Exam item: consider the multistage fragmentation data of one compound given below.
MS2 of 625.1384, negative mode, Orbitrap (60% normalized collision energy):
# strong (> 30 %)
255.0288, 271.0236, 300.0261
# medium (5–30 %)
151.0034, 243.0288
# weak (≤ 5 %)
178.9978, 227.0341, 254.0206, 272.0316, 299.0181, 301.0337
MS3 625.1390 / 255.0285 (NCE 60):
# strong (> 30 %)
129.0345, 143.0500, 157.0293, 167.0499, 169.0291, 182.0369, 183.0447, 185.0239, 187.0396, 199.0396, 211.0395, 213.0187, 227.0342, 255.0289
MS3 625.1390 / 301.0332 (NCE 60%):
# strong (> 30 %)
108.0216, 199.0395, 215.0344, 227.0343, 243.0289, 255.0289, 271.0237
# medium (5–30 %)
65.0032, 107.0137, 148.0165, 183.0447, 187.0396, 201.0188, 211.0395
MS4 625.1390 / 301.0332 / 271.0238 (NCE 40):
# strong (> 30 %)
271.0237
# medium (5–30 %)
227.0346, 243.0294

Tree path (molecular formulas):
C27H29O17-, minus C13H22O12 gives C14H7O5-
C27H29O17-, minus C12H20O10 gives C15H9O7-, minus CH2O gives C14H7O6-
Question: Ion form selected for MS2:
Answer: [M-H]-
Question: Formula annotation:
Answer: C27H30O17
Question: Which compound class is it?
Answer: Flavonoid glycosides
Question: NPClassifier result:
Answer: Shikimates and Phenylpropanoids > Flavonoids
Question: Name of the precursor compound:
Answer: Baimaside
Question: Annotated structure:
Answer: O=c1c(OC2OC(CO)C(O)C(O)C2OC2OC(CO)C(O)C(O)C2O)c(-c2ccc(O)c(O)c2)oc2cc(O)cc(O)c12
Question: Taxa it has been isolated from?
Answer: Equisetum arvense, Warburgia stuhlmannii and 14 more
